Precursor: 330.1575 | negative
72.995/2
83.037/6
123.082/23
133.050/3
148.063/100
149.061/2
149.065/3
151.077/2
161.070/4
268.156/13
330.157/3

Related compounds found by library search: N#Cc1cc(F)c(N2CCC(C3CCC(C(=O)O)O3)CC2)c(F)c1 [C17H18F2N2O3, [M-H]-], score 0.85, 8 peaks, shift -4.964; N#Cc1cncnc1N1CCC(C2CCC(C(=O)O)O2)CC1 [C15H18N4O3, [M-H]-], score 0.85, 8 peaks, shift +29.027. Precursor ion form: [M-H]-. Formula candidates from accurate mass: C15H29Cl2F2N (+0.8 ppm), C16H21N5O3 (+1.0 ppm), C16H26FNO3S (+9.2 ppm), C14H28F3NS2 (+9.8 ppm), C11H19F2N9O (-9.9 ppm); 36 CHNOPSFCl formulas within 10 ppm. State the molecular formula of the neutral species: C16H21N5O3. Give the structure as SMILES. Cc1cc(N2CCC(C3CCC(C(=O)O)O3)CC2)n2ncnc2n1. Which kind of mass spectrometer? Bruker timsTOF Pro 2. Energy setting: 40 eV. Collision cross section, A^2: 181.8.
